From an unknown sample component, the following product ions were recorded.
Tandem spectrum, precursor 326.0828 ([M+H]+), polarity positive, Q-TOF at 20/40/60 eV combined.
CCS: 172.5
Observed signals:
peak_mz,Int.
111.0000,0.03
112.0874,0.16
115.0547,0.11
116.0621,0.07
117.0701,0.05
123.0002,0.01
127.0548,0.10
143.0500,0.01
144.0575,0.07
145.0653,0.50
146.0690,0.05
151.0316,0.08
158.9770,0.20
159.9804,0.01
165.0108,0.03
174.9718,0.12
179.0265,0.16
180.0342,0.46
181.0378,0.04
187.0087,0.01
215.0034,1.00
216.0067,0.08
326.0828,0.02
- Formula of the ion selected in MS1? C15H18Cl2N3O+
- Predicted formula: C15H17Cl2N3O
- Number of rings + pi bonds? 8
- Functional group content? secondary amine; benzene ring; pyrazole; aryl chloride
- Any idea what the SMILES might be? Clc1ccc2c(c1Cl)OCCCC2NCCn1cccn1
- Best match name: 8,9-dichloro-N-[2-(1H-pyrazol-1-yl)ethyl]-2,3,4,5-tetrahydro-1-benzoxepin-5-amine
